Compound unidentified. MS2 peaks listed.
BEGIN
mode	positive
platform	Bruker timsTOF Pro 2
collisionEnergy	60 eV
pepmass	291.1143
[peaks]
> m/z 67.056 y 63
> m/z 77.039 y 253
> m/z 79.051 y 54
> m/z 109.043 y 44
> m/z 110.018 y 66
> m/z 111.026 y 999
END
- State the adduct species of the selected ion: [M+Na]+
- Proposed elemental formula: C13H20N2O2S
- Structure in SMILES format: CC(=O)NC(C)(C)C(=O)N(C)Cc1ccc(C)s1
- Which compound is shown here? 2-acetamido-N,2-dimethyl-N-[(5-methylthiophen-2-yl)methyl]propanamide
